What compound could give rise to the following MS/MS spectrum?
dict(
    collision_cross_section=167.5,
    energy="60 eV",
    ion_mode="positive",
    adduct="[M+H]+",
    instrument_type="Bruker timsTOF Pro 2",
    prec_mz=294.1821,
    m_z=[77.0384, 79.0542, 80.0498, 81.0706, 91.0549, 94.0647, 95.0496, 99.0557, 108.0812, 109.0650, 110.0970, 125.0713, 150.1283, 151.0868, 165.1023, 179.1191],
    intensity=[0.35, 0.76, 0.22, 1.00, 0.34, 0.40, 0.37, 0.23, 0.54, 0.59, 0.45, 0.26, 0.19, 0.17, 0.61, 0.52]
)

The [M+H]+ assignment implies a neutral mass of 294.1821 - 1.0073 = 293.1748 Da.
formula_candidates=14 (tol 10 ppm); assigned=C15H23N3O3; error=+3.0 ppm; rdbe=6
Diagnostic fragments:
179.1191 C10H15N2O+, loss of C5H9NO2
165.1023 C9H13N2O+, loss of C6H11NO2
108.0812 C7H10N+, loss of C8H14N2O3
81.0706 C6H9+, loss of C9H15N3O3
79.0542 C6H7+, loss of C9H17N3O3
Suggested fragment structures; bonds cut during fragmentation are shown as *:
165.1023 *C1CCCC1(*)c1nnc(CC)o1
108.0812 *N1CC2CCCC2(*)C1
It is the C15H23N3O3 compound drawn as CCc1nnc(C23CCCC2CN(C(=O)C(C)(C)O)C3)o1.
